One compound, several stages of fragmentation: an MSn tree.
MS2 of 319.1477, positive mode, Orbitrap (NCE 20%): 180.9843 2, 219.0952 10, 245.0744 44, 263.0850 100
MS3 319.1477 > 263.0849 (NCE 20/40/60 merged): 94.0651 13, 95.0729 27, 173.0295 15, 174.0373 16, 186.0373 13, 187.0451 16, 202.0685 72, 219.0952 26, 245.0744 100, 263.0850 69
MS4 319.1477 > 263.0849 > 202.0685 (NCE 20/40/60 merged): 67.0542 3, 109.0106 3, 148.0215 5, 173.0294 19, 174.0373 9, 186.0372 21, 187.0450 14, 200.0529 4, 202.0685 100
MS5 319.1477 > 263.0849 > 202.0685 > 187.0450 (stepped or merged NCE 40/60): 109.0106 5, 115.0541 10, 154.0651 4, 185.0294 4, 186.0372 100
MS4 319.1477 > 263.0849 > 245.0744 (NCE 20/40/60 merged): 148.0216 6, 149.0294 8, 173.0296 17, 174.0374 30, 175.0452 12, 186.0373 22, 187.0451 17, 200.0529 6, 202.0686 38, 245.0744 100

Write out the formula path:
C17H23N2O2S+ -(C4H8)-> C13H15N2O2S+ -(CH3NO2)-> C12H12NS+ -(CH3)-> C11H9NS+
C17H23N2O2S+ -(C4H8)-> C13H15N2O2S+ -(H2O)-> C13H13N2OS+
Question: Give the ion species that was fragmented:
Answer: [M+H]+
Question: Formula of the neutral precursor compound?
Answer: C17H22N2O2S
Question: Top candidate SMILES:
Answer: CC(C)(C)OC(=O)N1CCC(c2nc3ccccc3s2)CC1
